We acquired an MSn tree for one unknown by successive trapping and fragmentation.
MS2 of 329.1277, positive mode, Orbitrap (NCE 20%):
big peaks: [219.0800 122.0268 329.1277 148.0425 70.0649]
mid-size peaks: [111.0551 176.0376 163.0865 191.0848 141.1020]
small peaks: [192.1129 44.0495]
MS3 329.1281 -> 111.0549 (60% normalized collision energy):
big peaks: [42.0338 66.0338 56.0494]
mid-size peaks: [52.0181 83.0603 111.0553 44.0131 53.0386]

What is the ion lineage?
C13H21N4O4S+ -(C8H14N2O3S)-> C5H7N2O+
{"adduct": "[M+H]+", "formula": "C13H20N4O4S", "smiles": "Cc1ccc(OC2CCN(C(=O)CN(C)S(C)(=O)=O)C2)nn1"}
